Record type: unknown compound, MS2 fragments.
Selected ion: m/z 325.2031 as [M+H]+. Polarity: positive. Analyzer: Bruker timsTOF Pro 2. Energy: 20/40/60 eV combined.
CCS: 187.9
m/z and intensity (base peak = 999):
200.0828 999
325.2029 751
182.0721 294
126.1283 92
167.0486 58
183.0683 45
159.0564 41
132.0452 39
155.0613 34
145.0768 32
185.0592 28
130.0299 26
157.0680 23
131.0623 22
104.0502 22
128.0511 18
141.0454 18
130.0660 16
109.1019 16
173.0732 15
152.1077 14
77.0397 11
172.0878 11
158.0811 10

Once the [M+H]+ adduct is accounted for, M = 325.2031 - 1.0073 = 324.1958 Da.
For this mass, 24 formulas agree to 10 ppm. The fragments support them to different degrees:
C11H26ClFN8 +1.6 ppm, 64%
C19H24N4O +2.5 ppm, 95%
C9H22F2N10O +3.7 ppm, 80%
Given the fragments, C19H24N4O is the most plausible formula (+2.5 ppm; RDBE 10).
Product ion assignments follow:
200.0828 C11H10N3O+, loss of C8H15N
183.0683 C10H7N4+, loss of C9H18O
182.0721 C11H8N3+, loss of C8H17NO
155.0613 C10H7N2+, loss of C9H18N2O
145.0768 C9H9N2+, loss of C10H16N2O
126.1283 C8H16N+, loss of C11H9N3O
Substructures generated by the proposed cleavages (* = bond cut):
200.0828 *C(=O)Nc1cn(C)nc1-c1ccccc1
155.0613 *c1cn(C)nc1-c1ccccc1
145.0768 *c1cn(*)nc1-c1ccccc1
126.1283 *N1CCC2(CCCC2)C1
The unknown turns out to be N-(1-methyl-3-phenyl-1H-pyrazol-4-yl)-2-azaspiro[4.4]nonane-2-carboxamide; its formula is C19H24N4O and its SMILES is Cn1cc(NC(=O)N2CCC3(CCCC3)C2)c(-c2ccccc2)n1.
